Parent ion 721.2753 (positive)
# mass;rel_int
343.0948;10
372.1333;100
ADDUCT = [2M+Na]+
FORMULA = C20H19N3O3
INSTRUMENT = Bruker timsTOF Pro 2
COLLISION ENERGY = 60 eV
CCS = 247.7
